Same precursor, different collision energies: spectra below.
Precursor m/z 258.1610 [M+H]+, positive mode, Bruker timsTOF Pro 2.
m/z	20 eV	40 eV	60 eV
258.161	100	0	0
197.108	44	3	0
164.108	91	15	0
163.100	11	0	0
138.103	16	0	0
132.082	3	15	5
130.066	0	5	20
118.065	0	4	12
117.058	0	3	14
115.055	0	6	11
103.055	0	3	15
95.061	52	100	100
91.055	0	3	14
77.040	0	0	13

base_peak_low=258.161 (C15H20N3O+); base_peak_high=95.061 (C5H7N2+)
Formula	C15H19N3O
Name	4-[(4-methyl-1H-pyrazol-3-yl)methyl]-2-phenylmorpholine
Smiles	Cc1c[nH]nc1CN1CCOC(c2ccccc2)C1
